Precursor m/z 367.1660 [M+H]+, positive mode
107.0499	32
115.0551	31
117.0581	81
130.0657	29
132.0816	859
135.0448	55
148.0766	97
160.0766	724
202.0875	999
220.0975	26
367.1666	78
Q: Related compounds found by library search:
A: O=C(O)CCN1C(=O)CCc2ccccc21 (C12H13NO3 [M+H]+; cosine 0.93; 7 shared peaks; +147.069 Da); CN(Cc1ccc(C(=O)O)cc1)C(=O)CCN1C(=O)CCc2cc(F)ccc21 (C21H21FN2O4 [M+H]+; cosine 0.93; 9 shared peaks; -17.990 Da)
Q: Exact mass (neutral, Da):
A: 366.1580
Q: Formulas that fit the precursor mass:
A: C21H22N2O4 (+2.1 ppm), C11H20F6N6O (-4.2 ppm), C11H21ClF2N10 (-5.5 ppm); 79 CHNOPSFCl formulas within 10 ppm
Q: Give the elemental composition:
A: C21H22N2O4
Q: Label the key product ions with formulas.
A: 202.0875 C12H12NO2+; 160.0766 C10H10NO+; 132.0816 C9H10N+
Q: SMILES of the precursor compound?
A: CN(Cc1ccc(C(=O)O)cc1)C(=O)CCN1C(=O)CCc2ccccc21
Q: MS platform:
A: Bruker timsTOF Pro 2
Q: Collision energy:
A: 20/40/60 eV combined
Q: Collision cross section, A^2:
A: 186.2
